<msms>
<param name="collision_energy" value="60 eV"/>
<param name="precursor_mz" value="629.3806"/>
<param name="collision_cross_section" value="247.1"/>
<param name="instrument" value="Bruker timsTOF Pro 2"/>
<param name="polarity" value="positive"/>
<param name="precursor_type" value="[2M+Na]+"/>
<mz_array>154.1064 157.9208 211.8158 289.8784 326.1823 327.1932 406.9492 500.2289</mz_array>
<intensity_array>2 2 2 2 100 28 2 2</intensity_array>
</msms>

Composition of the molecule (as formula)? C17H25N3O2. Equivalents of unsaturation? 7.
